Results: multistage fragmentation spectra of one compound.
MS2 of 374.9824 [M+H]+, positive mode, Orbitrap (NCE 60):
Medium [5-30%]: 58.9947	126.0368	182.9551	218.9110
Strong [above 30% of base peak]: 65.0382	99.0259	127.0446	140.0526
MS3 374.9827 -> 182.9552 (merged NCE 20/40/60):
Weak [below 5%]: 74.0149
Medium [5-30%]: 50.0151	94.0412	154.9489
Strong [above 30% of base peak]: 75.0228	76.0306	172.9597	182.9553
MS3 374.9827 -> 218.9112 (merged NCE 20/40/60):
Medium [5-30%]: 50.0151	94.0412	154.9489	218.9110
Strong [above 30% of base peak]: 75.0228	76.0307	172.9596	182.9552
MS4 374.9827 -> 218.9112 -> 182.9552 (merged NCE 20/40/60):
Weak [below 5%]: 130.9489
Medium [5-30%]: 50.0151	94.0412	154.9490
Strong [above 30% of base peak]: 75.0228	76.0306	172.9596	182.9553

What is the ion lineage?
C13H16BrN2O2S2+ -(C7H12N2S)-> C6H4BrO2S+
Q: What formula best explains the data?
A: C13H15BrN2O2S2
Q: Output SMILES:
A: Cc1nc(C)c(CCNS(=O)(=O)c2ccc(Br)cc2)s1
